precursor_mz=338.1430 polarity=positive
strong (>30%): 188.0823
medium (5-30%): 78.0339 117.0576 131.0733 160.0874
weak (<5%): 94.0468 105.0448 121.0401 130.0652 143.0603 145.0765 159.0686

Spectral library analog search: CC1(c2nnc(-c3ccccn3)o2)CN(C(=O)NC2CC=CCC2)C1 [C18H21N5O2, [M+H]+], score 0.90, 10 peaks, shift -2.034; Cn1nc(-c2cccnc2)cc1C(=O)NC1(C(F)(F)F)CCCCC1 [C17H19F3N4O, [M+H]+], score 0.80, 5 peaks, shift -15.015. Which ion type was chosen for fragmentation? [M+H]+. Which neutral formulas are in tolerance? C15H17F2N5O2 (+2.1 ppm), C12H23F4NO3S (+6.7 ppm), C9H22ClF2N5O4 (+8.6 ppm); 51 CHNOPSFCl formulas within 10 ppm. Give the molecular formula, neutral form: C15H17F2N5O2. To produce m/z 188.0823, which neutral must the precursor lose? C5H8F2N2O. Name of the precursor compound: N-(2,2-difluoroethyl)-2-{3-methyl-3-[5-(pyridin-2-yl)-1,3,4-oxadiazol-2-yl]azetidin-1-yl}acetamide. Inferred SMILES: CC1(c2nnc(-c3ccccn3)o2)CN(CC(=O)NCC(F)F)C1. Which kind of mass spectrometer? Bruker timsTOF Pro 2. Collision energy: 40 eV. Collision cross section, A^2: 185.8.
